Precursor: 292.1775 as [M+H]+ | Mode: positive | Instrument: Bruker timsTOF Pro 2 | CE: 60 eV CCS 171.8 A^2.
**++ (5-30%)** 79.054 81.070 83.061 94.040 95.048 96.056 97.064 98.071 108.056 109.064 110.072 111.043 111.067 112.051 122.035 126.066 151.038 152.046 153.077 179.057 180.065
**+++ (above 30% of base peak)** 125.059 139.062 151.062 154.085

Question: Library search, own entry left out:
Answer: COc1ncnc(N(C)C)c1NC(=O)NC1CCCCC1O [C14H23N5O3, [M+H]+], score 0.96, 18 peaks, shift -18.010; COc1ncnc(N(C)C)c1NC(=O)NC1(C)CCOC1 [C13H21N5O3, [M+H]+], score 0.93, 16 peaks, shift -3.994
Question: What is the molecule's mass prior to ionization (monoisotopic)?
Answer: 291.1695
Question: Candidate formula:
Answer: C14H21N5O2
Question: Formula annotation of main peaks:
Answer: 151.062 C6H7N4O+, 151.038 C6H5N3O2+, 139.062 C5H7N4O+, 126.066 C5H8N3O+, 96.056 C4H6N3+
Question: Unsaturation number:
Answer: 7
Question: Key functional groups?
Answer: methoxy, urea, pyrimidine
Question: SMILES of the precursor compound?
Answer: C1CC=CCC1NC(=O)Nc1c(OC)ncnc1N(C)C
Question: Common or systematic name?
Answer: 1-(cyclohex-3-en-1-yl)-3-[4-(dimethylamino)-6-methoxypyrimidin-5-yl]urea
